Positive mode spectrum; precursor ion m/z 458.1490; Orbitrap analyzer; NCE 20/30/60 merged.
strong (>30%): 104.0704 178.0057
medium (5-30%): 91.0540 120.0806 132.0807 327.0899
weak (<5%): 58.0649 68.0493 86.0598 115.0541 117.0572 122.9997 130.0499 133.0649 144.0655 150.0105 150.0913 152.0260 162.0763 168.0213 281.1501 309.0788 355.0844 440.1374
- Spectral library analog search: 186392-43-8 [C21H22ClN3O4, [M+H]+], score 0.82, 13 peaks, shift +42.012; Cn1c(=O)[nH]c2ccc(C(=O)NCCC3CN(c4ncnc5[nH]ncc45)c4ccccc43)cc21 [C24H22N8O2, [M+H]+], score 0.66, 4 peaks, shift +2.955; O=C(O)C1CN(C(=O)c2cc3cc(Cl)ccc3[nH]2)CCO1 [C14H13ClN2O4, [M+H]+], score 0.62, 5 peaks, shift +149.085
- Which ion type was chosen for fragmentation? [M+H]+
- Neutral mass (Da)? 457.1404
- Empirical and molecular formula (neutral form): C23H24ClN3O5
- Formula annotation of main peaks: 327.0899 C18H16ClN2O2+; 178.0057 C9H5ClNO+; 132.0807 C9H10N+; 120.0806 C8H10N+; 104.0704 C4H10NO2+
- Any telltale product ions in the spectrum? 91.0540 = benzyl/tropylium
- What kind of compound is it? Indoles and derivatives / Indolecarboxylic acids and derivatives
- Identify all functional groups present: amide; alcohol; benzene ring; indole; pyrrolidine; aryl chloride
- Please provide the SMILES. O=C(NC(Cc1ccccc1)C(O)C(=O)N1CC(O)C(O)C1)c1cc2cc(Cl)ccc2[nH]1
- What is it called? Ingliforib
